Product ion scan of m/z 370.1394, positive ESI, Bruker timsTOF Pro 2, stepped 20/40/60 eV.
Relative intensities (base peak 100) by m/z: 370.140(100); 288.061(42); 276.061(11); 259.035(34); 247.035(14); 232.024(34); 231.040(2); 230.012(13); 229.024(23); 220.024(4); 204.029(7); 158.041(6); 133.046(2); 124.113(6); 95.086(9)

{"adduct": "[M+H]+", "formula": "C20H20FN3OS", "rdbe": "12", "smiles": "O=c1[nH]c(CN2CC3CCCCC32)nc2cc(-c3ccc(F)cc3)sc12"}
